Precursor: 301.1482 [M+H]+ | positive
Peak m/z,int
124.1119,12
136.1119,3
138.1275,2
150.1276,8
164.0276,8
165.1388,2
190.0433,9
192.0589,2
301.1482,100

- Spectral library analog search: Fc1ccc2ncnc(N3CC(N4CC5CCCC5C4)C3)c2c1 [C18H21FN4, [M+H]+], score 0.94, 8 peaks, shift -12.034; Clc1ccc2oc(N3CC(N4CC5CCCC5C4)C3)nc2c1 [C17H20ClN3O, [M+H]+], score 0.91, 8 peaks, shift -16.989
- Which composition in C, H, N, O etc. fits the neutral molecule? C16H20N4S
- Which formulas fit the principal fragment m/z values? 190.0433 C9H8N3S+, 164.0276 C7H6N3S+, 150.1276 C10H16N+, 124.1119 C8H14N+
- Predicted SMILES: c1cc2sc(N3CC(N4CC5CCCC5C4)C3)nc2cn1
- Instrument: Orbitrap ID-X
- CE: NCE 20%
